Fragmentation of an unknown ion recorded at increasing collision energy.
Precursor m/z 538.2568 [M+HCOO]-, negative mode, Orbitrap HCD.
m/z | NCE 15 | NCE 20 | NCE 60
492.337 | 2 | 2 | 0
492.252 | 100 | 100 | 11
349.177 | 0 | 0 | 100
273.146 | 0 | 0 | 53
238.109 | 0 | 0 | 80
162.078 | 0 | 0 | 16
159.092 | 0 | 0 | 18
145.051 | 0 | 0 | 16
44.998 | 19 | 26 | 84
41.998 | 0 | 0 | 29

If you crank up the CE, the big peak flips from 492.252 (C29H30N7O-) to 349.177 (C19H21N6O-).
{"fragments": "492.252 C29H30N7O-; 349.177 C19H21N6O-; 273.146 C13H17N6O-; 238.109 C13H12N5-; 162.078 C7H8N5-; 159.092 C10H11N2-; 145.051 C7H5N4-; 41.998 CNO-", "formula": "C29H31N7O", "name": "1-{3,4-DIMETHYL-2-PHENYL-2H-PYRAZOLO[3,4-D]PYRIDAZIN-7-YL}-N-[2-(1H-INDOL-3-YL)ETHYL]PIPERIDINE-4-CARBOXAMIDE", "smiles": "Cc1nnc(N2CCC(C(=O)NCCc3c[nH]c4ccccc34)CC2)c2nn(-c3ccccc3)c(C)c12"}
